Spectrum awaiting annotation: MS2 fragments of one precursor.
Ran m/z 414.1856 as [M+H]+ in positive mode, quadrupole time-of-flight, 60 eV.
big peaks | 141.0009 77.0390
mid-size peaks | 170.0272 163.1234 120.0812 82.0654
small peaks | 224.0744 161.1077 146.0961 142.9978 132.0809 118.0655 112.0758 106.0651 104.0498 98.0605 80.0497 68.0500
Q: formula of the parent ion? C22H28N3O3S+. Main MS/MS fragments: 170.0272 C7H8NO2S+; 163.1234 C10H15N2+; 141.0009 C6H5O2S+; 120.0812 C8H10N+; 118.0655 C8H8N+; 82.0654 C5H8N+; 77.0390 C6H5+. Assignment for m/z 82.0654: C5H8N+. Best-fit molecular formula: C22H27N3O3S. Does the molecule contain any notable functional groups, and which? amide; aniline nitrogen; sulfonamide; benzene ring; piperidine; piperazine. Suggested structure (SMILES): O=C(C1CCN(S(=O)(=O)c2ccccc2)CC1)N1CCN(c2ccccc2)CC1.
